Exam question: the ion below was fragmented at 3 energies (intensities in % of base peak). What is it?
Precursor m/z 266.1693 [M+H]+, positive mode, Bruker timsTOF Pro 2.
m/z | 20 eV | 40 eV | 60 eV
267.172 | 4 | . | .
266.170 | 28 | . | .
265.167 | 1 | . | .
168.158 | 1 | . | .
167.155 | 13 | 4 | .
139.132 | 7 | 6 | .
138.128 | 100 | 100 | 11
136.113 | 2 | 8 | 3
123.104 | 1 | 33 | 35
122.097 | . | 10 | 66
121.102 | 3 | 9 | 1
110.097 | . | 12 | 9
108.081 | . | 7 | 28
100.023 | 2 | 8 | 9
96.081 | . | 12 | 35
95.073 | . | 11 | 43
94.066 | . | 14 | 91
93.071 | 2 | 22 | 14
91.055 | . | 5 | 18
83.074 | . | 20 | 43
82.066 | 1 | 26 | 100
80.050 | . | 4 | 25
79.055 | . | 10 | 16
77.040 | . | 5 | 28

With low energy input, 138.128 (C9H16N+) is the prominent product ion; with high energy input, 82.066 (C5H8N+) is.
formula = C14H23N3S
smiles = n1c(C)csc1CNC1C2CCCNC2C1(C)C
